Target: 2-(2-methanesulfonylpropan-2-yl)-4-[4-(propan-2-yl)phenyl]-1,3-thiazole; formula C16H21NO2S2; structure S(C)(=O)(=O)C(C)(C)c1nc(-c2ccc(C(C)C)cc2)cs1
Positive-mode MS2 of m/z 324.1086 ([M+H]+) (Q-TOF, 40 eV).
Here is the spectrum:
strong (>30%): 202.0691 [C12H12NS+] 230.1001 244.1161 [C15H18NS+] 245.1232
medium (5-30%): 135.0270 188.0533 [C11H10NS+] 204.0672
weak (<5%): 228.0841 229.0924 232.0979
